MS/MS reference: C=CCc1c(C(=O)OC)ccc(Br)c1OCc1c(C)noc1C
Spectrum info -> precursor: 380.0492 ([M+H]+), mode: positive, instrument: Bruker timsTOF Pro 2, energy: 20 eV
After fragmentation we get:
Large, above 30% of base peak	270.998 / 238.971 / 110.061
Small, below 5%	380.049 / 210.976 / 132.057
CCS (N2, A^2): 179.4
